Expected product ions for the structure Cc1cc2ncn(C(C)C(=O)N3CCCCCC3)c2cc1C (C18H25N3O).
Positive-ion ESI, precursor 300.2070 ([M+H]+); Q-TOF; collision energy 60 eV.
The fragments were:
81.070 8 C6H9+
98.097 100 C6H12N+
126.128 37 C8H16N+
131.061 9 C8H7N2+
132.068 13 C8H8N2+
147.092 29 C9H11N2+
159.092 8 C10H11N2+
173.108 15 C11H13N2+
